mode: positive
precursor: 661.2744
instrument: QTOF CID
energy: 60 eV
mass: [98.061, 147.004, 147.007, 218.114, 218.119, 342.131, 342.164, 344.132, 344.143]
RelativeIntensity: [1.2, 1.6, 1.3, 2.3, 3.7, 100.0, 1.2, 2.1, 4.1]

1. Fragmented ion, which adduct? [2M+Na]+
2. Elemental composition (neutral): C17H21NO5
3. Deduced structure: C1C(C2CCOCC2)CN1C(=O)C1COc2ccc(O)cc2O1
